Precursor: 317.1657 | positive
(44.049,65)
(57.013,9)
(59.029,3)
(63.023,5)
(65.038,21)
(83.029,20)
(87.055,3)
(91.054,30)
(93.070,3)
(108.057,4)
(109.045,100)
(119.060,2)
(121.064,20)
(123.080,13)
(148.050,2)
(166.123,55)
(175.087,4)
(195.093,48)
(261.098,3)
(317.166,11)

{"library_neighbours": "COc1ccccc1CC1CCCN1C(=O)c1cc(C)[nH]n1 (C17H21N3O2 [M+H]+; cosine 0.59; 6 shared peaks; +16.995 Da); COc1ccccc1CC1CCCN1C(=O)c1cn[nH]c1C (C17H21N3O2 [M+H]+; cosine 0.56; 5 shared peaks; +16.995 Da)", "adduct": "[M+H]+", "formula": "C18H21FN2O2", "fragments": "195.093 C10H12FN2O+; 175.087 C10H11N2O+; 166.123 C10H16NO+; 123.080 C8H11O+; 121.064 C8H9O+; 109.045 C7H6F+; 91.054 C7H7+; 44.049 C2H6N+", "diagnostic_ions": "109.045 = fluorobenzyl; 91.054 = benzyl/tropylium", "smiles": "Cc1cc(C)cc(OCCNC(=O)NCc2ccc(F)cc2)c1", "instrument": "Orbitrap ID-X, MSn scans merged into one pseudo-MS2", "collision_energy": "merged NCE 15/20/30/40/60"}
